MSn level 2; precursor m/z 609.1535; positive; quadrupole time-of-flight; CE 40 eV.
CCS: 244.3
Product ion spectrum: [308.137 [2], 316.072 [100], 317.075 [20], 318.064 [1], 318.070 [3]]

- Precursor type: [2M+Na]+
- Which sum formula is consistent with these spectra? C15H16ClNO3
